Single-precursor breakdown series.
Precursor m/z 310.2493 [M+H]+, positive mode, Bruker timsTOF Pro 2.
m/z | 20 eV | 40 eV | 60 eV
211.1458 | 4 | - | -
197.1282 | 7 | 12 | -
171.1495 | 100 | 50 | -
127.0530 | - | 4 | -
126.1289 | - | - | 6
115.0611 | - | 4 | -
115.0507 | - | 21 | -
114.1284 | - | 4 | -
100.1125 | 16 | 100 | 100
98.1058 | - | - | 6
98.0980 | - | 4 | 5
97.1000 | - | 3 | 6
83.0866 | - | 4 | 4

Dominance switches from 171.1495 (C9H19N2O+) to 100.1125 (C6H14N+) across the collision energy range.
1. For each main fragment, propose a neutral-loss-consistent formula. 197.1282 C10H17N2O2+, 171.1495 C9H19N2O+, 115.0507 C4H7N2O2+, 100.1125 C6H14N+
2. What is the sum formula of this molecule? C17H31N3O2
3. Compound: 1-cycloheptyl-3-[1-(2-methylpiperidin-1-yl)-1-oxopropan-2-yl]urea
4. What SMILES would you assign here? CC(NC(=O)NC1CCCCCC1)C(=O)N1CCCCC1C
